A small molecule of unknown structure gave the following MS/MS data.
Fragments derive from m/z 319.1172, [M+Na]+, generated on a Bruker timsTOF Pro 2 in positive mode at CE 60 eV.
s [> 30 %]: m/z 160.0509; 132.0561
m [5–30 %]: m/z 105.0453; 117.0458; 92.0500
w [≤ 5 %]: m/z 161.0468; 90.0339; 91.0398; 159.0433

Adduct [M+Na]+ -> M = 319.1172 - 22.9892 = 296.1280 Da
Mass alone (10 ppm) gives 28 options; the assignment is C16H16N4O2, error +2.2 ppm, RDBE 11.
How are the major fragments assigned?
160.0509 C8H6N3O+, loss of C8H10NNaO
132.0561 C7H6N3+, loss of C9H10NNaO2
117.0458 C7H5N2+, loss of C9H11N2NaO2
Fragments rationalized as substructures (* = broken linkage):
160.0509 *C(=O)Nc1nc2ccccc2n1*
132.0561 *Nc1nc2ccccc2n1*
117.0458 *c1nc2ccccc2n1*
So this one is N-(1-cyclopentyl-1H-1,3-benzodiazol-2-yl)-1,2-oxazole-3-carboxamide, C16H16N4O2, with SMILES O=C(Nc1nc2ccccc2n1C1CCCC1)c1ccon1.
